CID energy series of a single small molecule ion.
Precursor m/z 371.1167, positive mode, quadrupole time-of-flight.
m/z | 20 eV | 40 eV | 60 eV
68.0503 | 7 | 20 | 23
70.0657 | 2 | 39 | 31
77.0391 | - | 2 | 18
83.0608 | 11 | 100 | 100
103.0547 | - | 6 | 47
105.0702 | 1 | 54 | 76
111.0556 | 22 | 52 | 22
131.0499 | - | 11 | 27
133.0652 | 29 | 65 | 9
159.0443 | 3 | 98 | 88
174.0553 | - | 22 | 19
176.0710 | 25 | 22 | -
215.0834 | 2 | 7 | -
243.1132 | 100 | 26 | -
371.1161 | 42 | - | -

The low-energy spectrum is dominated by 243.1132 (C14H15N2O2+), the high-energy spectrum by 83.0608 (C4H7N2+).
Which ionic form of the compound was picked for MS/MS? [M+H]+
Which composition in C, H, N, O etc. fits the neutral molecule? C20H19ClN2O3
Which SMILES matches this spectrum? O=C(NC1CCNC1)c1oc2ccccc2c1COc1ccccc1Cl
